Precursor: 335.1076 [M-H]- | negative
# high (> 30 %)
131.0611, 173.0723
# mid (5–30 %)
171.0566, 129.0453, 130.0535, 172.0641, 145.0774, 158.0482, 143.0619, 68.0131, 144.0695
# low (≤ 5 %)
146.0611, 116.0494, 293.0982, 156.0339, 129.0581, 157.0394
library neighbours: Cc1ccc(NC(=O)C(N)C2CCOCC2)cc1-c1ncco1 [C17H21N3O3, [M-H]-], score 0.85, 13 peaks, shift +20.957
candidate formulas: C16H18ClFN4O (-1.3 ppm), C16H20N2O4S (+1.5 ppm), C17H13FN6O (+4.1 ppm), C8H19ClF2N6O4 (+7.3 ppm); 76 CHNOPSFCl formulas within 10 ppm
formula: C16H20N2O4S
precursor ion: C16H19N2O4S-
fragments: 173.0723 C10H9N2O-; 171.0566 C10H7N2O-; 145.0774 C9H9N2-; 143.0619 C9H7N2-; 131.0611 C8H7N2-; 130.0535 C8H6N2-; 129.0453 C8H5N2-; 68.0131 C3H2NO-
smiles: Cc1ccc(NS(=O)(=O)CC2CCCCO2)cc1-c1ncco1
instrument: Bruker timsTOF Pro 2
collision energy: 60 eV
ccs: 182.6
